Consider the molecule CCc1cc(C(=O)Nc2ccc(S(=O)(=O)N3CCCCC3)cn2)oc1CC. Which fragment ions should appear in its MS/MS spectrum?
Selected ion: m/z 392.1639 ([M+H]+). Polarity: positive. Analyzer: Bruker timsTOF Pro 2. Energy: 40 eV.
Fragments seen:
392.1650, 0.02 C19H26N3O4S+
374.1540, 0.12 C19H24N3O3S+
268.0764, 0.02
261.1241, 0.03
151.0763, 1.00 C9H11O2+
148.0433, 0.06 C5H10NO2S+
125.0968, 0.10 C8H13O+
95.0862, 0.02 C7H11+
84.0818, 0.12 C5H10N+
